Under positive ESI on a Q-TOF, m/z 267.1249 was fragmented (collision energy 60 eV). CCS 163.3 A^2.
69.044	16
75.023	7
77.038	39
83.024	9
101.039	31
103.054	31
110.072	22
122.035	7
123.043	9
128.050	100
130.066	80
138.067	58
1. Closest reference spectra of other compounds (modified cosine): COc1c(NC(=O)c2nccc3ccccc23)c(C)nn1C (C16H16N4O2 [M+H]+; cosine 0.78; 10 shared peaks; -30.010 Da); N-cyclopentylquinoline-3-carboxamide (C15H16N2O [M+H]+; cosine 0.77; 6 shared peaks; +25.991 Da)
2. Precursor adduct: [M+H]+
3. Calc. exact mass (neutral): 266.1168
4. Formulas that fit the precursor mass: C12H15FN4O2 (-1.1 ppm), C7H16ClFN8 (+2.2 ppm), C15H14N4O (+3.2 ppm), C7H15F5N4O (+3.8 ppm), C7H18N6O3S (+5.7 ppm); 20 CHNOPSFCl formulas within 10 ppm
5. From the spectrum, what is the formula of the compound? C15H14N4O
6. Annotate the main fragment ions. 138.067 C6H8N3O+; 130.066 C9H8N+; 128.050 C9H6N+; 123.043 C5H5N3O+; 122.035 C5H4N3O+; 110.072 C5H8N3+; 77.038 C6H5+
7. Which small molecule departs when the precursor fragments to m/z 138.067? C9H7N
8. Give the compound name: N-(1,3-dimethyl-1H-pyrazol-5-yl)quinoline-2-carboxamide
9. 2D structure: Cc1cc(NC(=O)c2ccc3ccccc3n2)n(C)n1
